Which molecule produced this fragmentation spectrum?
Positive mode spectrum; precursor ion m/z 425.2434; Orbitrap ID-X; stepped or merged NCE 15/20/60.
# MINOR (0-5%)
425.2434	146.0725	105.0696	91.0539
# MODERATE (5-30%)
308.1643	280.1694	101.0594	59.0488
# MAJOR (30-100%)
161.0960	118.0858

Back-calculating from [M+H]+, 425.2434 - 1.0073 yields a neutral mass of 424.2361 Da.
Got 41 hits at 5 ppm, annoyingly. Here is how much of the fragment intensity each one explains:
C25H32N2O4 -0.2 ppm, 72%
C18H32N8O2S -1.8 ppm, 65%
C19H33N6O3P +2.2 ppm, 65%
C18H29FN8O3 +3.4 ppm, 72%
C23H37O5P -4.1 ppm, 53%
Coverage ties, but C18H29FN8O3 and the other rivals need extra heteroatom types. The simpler C25H32N2O4 is right (-0.2 ppm; RDBE 11).
Peak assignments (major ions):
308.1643 C20H22NO2+, loss of C5H11NO2
280.1694 C19H22NO+, loss of C6H11NO3
161.0960 C11H13O+, loss of C14H20N2O3
118.0858 C5H12NO2+, loss of C20H21NO2
101.0594 C5H9O2+, loss of C20H24N2O2
59.0488 C3H7O+, loss of C22H26N2O3
Rough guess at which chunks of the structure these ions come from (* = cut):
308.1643 *C(=O)C(Cc1ccccc1)NC(=O)c1ccc(C(C)(C)C)cc1
280.1694 *C(Cc1ccccc1)NC(=O)c1ccc(C(C)(C)C)cc1
161.0960 *C(=O)c1ccc(C(C)(C)C)cc1
118.0858 *NCCCC(=O)OC
All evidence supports C25H32N2O4 with the connectivity COC(=O)CCCNC(=O)C(Cc1ccccc1)NC(=O)c1ccc(C(C)(C)C)cc1.
